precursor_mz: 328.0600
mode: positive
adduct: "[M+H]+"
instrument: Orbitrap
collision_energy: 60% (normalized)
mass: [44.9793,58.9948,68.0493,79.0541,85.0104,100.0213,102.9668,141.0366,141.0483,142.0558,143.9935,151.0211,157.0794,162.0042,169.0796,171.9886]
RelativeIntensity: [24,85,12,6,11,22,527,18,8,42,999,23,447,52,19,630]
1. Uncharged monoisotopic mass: 327.0534
2. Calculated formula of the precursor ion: C13H18N3OS3+
3. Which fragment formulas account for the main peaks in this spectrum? 171.9886 C6H6NOS2+; 157.0794 C7H13N2S+; 143.9935 C5H6NS2+; 142.0558 C6H10N2S+; 58.9948 C2H3S+
4. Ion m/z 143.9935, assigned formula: C5H6NS2+
5. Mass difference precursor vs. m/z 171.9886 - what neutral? C7H12N2S
6. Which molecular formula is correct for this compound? C13H17N3OS3
7. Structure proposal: Cc1csc(SCC(=O)Nc2nc(C(C)(C)C)cs2)n1
